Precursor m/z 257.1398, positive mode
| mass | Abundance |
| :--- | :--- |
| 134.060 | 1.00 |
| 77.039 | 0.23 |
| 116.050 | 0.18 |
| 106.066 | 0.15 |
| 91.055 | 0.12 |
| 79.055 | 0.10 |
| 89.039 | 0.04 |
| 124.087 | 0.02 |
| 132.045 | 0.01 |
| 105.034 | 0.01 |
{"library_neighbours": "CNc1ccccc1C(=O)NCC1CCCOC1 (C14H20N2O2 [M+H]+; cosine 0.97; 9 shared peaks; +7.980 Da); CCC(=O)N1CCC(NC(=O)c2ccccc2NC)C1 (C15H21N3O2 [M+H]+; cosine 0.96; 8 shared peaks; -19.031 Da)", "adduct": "[M+H]+", "formula": "C14H16N4O", "fragments": "134.060 C8H8NO+; 116.050 C8H6N+; 106.066 C7H8N+; 91.055 C7H7+; 77.039 C6H5+", "diagnostic_ions": "77.039 = phenyl", "smiles": "CNc1ccccc1C(=O)N1CCCc2n[nH]cc21", "instrument": "Bruker timsTOF Pro 2", "collision_energy": "stepped 20/40/60 eV", "ccs": "232.3"}
